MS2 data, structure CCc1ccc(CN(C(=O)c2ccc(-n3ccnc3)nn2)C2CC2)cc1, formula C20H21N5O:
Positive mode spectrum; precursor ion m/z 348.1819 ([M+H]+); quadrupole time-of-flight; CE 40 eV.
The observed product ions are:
mz,intensity,formula
68.037,22,C3H4N2+
69.045,47,C3H5N2+
79.029,56,C4H3N2+
91.055,19,C7H7+
106.053,18,
119.086,100,C9H11+
146.059,17,
160.075,24,C10H10NO+
174.128,60,C12H16N+
185.083,18,
213.078,16,C11H9N4O+
348.183,24,C20H22N5O+
